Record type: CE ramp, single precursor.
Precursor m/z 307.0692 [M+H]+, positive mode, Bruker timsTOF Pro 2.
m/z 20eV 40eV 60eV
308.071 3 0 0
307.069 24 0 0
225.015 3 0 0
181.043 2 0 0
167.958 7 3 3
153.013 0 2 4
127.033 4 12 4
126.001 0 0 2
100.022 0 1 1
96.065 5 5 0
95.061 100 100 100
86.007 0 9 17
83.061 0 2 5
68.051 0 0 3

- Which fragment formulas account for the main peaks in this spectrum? 127.033 C5H7N2S+, 95.061 C5H7N2+
- Suggest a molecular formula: C13H14N4OS2
- Connectivity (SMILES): CCn1c(SCc2cnn(C)c2)nc2ccsc2c1=O
